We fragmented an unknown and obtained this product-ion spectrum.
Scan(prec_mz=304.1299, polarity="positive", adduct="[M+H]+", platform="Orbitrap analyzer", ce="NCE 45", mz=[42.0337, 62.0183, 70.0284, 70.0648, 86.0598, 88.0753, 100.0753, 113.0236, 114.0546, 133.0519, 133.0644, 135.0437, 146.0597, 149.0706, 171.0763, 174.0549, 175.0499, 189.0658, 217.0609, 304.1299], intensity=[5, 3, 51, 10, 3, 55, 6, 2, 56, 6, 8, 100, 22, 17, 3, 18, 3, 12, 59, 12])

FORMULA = C15H17N3O4
SMILES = c1cc(OC)ccc1-c1nnc(CC(=O)N2CCOCC2)o1
NAME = 2-[5-(4-METHOXYPHENYL)-1,3,4-OXADIAZOL-2-YL]-1-(MORPHOLIN-4-YL)ETHAN-1-ONE
